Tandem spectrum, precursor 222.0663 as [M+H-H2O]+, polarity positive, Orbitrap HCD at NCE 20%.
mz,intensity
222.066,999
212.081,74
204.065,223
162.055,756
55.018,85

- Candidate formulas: C13H9N3O2 (+0.5 ppm), C5H11ClFN7O (-0.7 ppm), C8H12F3N3S (-3.4 ppm), C10H10FN3O3 (-4.3 ppm); 7 CHNOPSFCl formulas within 5 ppm
- What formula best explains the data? C13H9N3O2
- Propose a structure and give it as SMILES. O=C(O)c1cnn2c(-c3ccccc3)ccnc12
